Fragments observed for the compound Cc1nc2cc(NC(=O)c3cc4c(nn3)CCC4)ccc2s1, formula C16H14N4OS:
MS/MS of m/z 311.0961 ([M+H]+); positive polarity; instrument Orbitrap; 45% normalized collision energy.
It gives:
strong (>30%): 121.0759 191.0273
medium (5-30%): 293.0859
weak (<5%): 79.0211 92.0493 119.0602 163.0326 311.0964
